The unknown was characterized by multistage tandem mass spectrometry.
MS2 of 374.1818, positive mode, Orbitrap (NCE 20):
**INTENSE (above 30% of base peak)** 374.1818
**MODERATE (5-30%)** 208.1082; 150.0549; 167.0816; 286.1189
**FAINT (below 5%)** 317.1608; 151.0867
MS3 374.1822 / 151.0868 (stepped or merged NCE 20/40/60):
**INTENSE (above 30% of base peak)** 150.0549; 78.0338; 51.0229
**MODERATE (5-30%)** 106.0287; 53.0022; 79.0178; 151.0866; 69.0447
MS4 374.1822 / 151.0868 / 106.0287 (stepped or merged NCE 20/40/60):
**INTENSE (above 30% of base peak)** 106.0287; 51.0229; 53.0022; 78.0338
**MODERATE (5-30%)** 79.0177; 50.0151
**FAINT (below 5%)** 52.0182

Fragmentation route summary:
C18H24N5O4+, minus C10H13N3O3 gives C8H11N2O+, minus C2H7N gives C6H4NO+
Q: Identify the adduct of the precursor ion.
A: [M+H]+
Q: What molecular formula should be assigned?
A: C18H23N5O4
Q: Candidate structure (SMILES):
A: Cn1c(N2CCC(NCc3cc4c(cn3)OCCO4)C2)cc(=O)n(C)c1=O
